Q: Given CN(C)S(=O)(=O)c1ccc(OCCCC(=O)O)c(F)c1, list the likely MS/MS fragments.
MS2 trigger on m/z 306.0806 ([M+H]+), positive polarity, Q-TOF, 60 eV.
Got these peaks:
mz,intensity,formula
79.018,81,
83.030,999,C5H4F+
87.045,113,C4H7O2+
107.013,74,
111.025,198,C6H4FO+
127.019,57,
139.031,49,
